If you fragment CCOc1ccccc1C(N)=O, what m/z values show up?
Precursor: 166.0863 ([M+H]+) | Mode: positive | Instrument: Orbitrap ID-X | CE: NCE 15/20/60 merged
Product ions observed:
65.038 456 C5H5+
93.033 78 C6H5O+
95.049 78 C6H7O+
111.044 84
121.028 356 C7H5O2+
121.065 573 C8H9O+
149.060 999 C9H9O2+
166.087 132 C9H12NO2+
